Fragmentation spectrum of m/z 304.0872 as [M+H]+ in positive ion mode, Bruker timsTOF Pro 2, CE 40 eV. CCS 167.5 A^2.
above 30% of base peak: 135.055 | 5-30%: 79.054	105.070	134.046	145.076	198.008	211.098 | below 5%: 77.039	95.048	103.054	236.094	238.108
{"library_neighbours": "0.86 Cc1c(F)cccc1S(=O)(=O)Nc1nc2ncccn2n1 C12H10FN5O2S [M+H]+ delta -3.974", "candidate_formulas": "C12H18ClN3O2S (-3.0 ppm), C13H13N5O2S (+3.1 ppm), C10H12ClF2N7 (-3.8 ppm), C20H14ClN (-5.1 ppm), C7H16Cl2FN7O (+7.2 ppm); 50 CHNOPSFCl formulas within 10 ppm", "formula": "C13H13N5O2S", "fragments": "198.008 C5H4N5O2S+, 134.046 C5H4N5+, 105.070 C8H9+, 103.054 C8H7+, 77.039 C6H5+", "smiles": "Cc1ccc(C)c(S(=O)(=O)Nc2nc3ncccn3n2)c1"}
